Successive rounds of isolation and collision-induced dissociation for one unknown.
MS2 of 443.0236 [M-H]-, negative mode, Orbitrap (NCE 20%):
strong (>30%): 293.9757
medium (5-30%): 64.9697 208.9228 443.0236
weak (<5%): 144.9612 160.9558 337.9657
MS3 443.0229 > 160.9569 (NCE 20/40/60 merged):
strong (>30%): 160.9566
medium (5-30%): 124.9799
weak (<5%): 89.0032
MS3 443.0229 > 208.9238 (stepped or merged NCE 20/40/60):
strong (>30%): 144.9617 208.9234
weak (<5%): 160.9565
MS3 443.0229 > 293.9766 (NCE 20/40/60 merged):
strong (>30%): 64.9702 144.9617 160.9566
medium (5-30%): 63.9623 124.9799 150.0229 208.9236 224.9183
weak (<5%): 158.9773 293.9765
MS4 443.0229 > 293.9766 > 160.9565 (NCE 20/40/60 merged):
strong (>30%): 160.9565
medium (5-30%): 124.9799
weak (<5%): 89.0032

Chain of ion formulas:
C18H17Cl2N2O5S- -(C12H14N2O3)-> C6H3Cl2O2S-
C18H17Cl2N2O5S- -(C8H7NO2)-> C10H10Cl2NO3S-
Predicted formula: C18H18Cl2N2O5S
Report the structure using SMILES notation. COc1ccc(NC(=O)c2cc(S(=O)(=O)N3CCOCC3)c(Cl)cc2Cl)cc1
